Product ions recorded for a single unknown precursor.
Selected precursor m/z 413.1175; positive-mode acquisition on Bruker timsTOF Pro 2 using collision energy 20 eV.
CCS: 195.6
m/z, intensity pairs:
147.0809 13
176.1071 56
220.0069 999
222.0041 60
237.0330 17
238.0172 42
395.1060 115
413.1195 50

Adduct [M+H]+ -> M = 413.1175 - 1.0073 = 412.1102 Da
237 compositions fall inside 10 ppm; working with C21H20N2O5S (+2.3 ppm; RDBE 13).
Interpreting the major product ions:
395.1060 C21H19N2O4S+, loss of water (H2O)
238.0172 C10H8NO4S+, loss of C11H13NO
220.0069 C10H6NO3S+, loss of C11H15NO2
176.1071 C11H14NO+, loss of C10H7NO4S
Annotated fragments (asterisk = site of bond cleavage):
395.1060 *C(=O)C(CNC(=O)c1ccc(NC(=O)c2ccco2)s1)Cc1ccc(C)cc1
220.0069 *C(=O)c1ccc(NC(=O)c2ccco2)s1
These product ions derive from Cc1ccc(CC(CNC(=O)c2ccc(NC(=O)c3ccco3)s2)C(=O)O)cc1, molecular formula C21H20N2O5S.
